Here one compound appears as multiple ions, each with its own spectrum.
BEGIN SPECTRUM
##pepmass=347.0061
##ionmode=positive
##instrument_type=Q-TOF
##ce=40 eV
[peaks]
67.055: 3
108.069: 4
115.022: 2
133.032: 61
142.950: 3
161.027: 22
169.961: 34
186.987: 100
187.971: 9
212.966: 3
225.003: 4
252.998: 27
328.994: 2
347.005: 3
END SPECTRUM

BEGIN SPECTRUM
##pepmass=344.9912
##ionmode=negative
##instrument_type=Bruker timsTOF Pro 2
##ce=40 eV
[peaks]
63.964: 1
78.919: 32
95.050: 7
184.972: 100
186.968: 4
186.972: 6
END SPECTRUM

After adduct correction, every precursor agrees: 345.9988 from 347.0061 as [M+H]+, 345.9985 from 344.9912 as [M-H]-.
- Write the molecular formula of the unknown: C12H15BrN2O3S
- Assign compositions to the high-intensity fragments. from the [M+H]+ precursor, 252.998 C10H10BrN2O+; 186.987 C6H8BrN2+; 169.961 C6H5BrN+; 161.027 C6H9O3S+; 133.032 C5H9O2S+
- Give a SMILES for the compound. Cc1nc(NC(=O)CC2CCS(=O)(=O)C2)ccc1Br
